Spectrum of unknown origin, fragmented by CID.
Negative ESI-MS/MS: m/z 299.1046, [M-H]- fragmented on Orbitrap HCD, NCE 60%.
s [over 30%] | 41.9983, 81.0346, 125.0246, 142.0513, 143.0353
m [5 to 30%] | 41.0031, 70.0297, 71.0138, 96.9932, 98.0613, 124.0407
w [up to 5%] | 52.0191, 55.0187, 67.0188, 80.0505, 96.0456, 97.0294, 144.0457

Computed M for [M-H]-: 299.1046 + 1.0073 = 300.1119
Considering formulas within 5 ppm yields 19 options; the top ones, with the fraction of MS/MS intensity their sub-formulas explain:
C11H19F3N2O2S -0.2 ppm, 100%
C13H17FN2O5 -0.9 ppm, 100%
C16H16N2O4 +2.9 ppm, 100%
Parsimony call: C16H16N2O4 (+2.9 ppm, RDBE 10) beats C13H17FN2O5, which covers the fragments equally but needs more heteroatom kinds.
Given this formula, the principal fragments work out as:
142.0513 C6H8NO3-, loss of C10H7NO
125.0246 C6H5O3-, loss of C10H10N2O
124.0407 C6H6NO2-, loss of C10H9NO2
98.0613 C5H8NO-, loss of C11H7NO3
96.9932 C4HO3-, loss of C12H14N2O
81.0346 C5H5O-, loss of C11H10N2O3
71.0138 C3H3O2-, loss of C13H12N2O2
70.0297 C3H4NO-, loss of C13H11NO3
41.9983 CNO-, loss of C15H15NO3; cyanate
Annotation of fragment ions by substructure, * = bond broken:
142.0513 *NC(=O)C1CCC1C(=O)O
125.0246 *C(=O)C1CCC1C(=O)O
124.0407 *NC(=O)C1CCC1C(*)=O
98.0613 *NC(=O)C1CCC1*
Formula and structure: C16H16N2O4; O=C(O)C1CCC1C(=O)NCc1c[nH]c(=O)c2ccccc12
